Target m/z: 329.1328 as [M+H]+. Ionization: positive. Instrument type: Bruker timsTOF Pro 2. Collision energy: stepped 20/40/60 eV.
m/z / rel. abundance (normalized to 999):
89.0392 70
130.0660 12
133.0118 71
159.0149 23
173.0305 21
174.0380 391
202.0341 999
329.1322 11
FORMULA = C18H20N2O2S
SMILES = Cc1nc(-c2ccc(C(=O)NC3CC3C3CCCO3)cc2)cs1
